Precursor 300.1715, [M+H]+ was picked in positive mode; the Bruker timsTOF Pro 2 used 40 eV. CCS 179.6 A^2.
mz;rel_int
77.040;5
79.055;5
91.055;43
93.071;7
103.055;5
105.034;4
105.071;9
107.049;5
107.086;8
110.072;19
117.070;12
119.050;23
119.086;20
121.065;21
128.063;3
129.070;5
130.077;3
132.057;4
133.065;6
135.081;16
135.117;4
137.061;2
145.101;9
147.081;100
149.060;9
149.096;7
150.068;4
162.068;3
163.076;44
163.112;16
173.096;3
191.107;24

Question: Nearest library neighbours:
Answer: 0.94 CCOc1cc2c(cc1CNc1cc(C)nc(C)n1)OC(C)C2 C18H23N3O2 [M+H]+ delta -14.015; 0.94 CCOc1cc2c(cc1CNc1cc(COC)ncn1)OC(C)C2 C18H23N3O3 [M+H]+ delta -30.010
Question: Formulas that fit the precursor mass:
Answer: C10H21N9S (+0.5 ppm), C17H21N3O2 (+2.8 ppm), C10H18FN9O (+8.0 ppm), C10H26FN5S2 (+9.6 ppm); 21 CHNOPSFCl formulas within 10 ppm
Question: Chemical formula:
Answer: C17H21N3O2
Question: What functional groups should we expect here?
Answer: benzene ring; pyrimidine
Question: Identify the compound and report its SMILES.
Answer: CCOc1cc2c(cc1CNc1ccnc(C)n1)OC(C)C2
